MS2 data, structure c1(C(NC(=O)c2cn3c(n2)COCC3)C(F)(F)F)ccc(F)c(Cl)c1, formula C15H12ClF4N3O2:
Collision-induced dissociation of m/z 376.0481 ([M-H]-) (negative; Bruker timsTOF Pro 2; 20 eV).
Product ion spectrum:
s (over 30%): [336.036]
m (5 to 30%): [286.019	306.026	308.004	376.048]
w (up to 5%): [258.024	293.018	316.031	356.042]
CCS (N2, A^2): 187.2
